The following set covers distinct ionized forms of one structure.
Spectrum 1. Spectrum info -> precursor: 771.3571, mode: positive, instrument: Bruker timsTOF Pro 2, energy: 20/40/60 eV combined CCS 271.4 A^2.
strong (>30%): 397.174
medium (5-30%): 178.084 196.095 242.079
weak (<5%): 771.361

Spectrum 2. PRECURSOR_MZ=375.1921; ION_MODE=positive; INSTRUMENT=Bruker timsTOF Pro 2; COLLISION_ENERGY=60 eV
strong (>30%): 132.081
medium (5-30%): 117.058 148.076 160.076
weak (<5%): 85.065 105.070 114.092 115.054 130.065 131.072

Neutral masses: 374.1839 from 771.3571 as [2M+Na]+, 374.1848 from 375.1921 as [M+H]+.
Proposed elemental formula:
C20H26N2O5
Annotate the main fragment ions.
from the [M+H]+ precursor, 160.076 C10H10NO+, 148.076 C9H10NO+, 132.081 C9H10N+, 117.058 C8H7N+, 114.092 C6H12NO+
Proposed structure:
O=C(O)CCN(CC1CCCO1)C(=O)CCN1C(=O)CCc2ccccc21
